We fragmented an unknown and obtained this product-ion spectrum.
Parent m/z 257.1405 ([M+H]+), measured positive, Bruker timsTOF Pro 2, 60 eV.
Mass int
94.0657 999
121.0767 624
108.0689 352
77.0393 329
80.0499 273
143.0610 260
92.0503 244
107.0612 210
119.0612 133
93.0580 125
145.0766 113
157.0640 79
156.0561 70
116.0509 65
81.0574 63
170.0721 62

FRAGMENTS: 143.0610 C9H7N2+; 121.0767 C7H9N2+; 108.0689 C6H8N2+; 94.0657 C6H8N+; 77.0393 C6H5+
DIAGNOSTIC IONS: 77.0393 = phenyl
FORMULA: C14H16N4O
GROUPS: amide, aniline nitrogen, benzene ring
SMILES: CCCNc1ccccc1NC(=O)c1ccnnc1
